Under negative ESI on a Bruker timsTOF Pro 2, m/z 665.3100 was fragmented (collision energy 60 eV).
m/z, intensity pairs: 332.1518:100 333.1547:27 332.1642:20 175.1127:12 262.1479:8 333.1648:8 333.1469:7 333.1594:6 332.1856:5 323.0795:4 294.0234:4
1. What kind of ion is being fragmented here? [2M-H]-
2. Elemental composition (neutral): C18H23NO5
3. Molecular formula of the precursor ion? C36H45N2O10-
4. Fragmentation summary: 332.1518 C18H22NO5-, 175.1127 C12H15O-
5. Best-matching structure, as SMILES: COc1cccc(C2(C(=O)N3CCOC(C(=O)O)C3)CCCC2)c1
